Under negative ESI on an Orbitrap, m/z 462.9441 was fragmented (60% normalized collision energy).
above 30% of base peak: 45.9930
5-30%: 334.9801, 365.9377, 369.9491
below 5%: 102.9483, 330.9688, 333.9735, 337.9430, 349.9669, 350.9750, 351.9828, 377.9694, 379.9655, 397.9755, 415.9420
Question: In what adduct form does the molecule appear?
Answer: [M-H]-
Question: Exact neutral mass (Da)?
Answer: 463.9514
Question: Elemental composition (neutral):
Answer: C13H4Cl2F6N4O4
Question: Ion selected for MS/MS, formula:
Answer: C13H3Cl2F6N4O4-
Question: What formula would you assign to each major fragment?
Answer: 415.9420 C13H2Cl2F6N3O2-, 45.9930 NO2-
Question: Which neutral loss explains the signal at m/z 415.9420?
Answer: HNO2
Question: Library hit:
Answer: Fluazinam
Question: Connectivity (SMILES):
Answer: O=[N+]([O-])c1cc(C(F)(F)F)c(Cl)c([N+](=O)[O-])c1Nc1ncc(C(F)(F)F)cc1Cl
